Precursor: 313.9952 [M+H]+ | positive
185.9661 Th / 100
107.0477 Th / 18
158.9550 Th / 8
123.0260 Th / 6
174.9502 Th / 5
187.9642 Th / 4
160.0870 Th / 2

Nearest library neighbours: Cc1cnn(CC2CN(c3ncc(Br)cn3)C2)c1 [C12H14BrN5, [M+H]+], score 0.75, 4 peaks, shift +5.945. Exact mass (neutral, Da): 312.9884. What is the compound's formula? C11H12BrN3OS. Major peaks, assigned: 185.9661 C5H5BrN3+, 158.9550 C4H4BrN2+, 107.0477 C5H5N3+. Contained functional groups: alcohol, thiophene, pyrimidine, aryl bromide. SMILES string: OC(CCNc1ncc(Br)cn1)c1ccsc1. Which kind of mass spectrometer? Orbitrap ID-X. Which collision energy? NCE 60.
